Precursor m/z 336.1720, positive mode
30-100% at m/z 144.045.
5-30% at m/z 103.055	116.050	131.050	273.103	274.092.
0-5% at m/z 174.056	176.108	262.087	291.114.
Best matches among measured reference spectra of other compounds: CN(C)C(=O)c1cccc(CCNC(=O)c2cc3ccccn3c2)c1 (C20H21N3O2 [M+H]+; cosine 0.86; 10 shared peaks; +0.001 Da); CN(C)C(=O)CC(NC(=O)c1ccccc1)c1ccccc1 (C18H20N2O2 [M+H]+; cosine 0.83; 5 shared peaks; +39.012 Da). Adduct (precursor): [M+H]+. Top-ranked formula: C20H21N3O2. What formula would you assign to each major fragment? 144.045 C9H6NO+; 131.050 C9H7O+; 116.050 C8H6N+. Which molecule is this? N-{2-[3-(dimethylcarbamoyl)phenyl]ethyl}-1H-indole-6-carboxamide. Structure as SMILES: CN(C)C(=O)c1cccc(CCNC(=O)c2ccc3cc[nH]c3c2)c1. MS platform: Bruker timsTOF Pro 2. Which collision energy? 40 eV. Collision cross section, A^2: 176.7.
